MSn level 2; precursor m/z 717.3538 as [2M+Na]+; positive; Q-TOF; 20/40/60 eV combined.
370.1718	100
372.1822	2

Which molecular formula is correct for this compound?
C16H24F3N3O2
